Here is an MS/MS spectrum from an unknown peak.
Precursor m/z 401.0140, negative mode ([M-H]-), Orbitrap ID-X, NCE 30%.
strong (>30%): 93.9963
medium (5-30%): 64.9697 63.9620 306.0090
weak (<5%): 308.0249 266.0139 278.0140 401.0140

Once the [M-H]- adduct is accounted for, M = 401.0140 + 1.0073 = 402.0213 Da.
135 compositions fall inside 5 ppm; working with C16H16Cl2N2O4S (+1.2 ppm; RDBE 9).
Interpreting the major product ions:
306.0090 C15H10Cl2NO2-, loss of CH5NO2S
93.9963 CH4NO2S-, loss of C15H11Cl2NO2
64.9697 HO2S-, loss of C16H14Cl2N2O2
63.9620 O2S-, loss of C16H15Cl2N2O2
Name: 4-(5,7-dichloro-1,2,3,4-tetrahydroisoquinoline-2-carbonyl)-N,5-dimethylfuran-2-sulfonamide; Formula: C16H16Cl2N2O4S; SMILES: CNS(=O)(=O)c1cc(C(=O)N2CCc3c(Cl)cc(Cl)cc3C2)c(C)o1
